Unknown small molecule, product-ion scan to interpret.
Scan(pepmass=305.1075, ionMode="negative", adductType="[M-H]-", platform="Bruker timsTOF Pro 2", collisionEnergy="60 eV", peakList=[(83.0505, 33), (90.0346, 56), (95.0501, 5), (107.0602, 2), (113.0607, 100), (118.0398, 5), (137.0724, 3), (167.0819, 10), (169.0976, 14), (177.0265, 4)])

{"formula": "C14H18N4O2S", "smiles": "C(Nc1nnc(-c2ccccn2)s1)C1(CO)CCOCC1"}
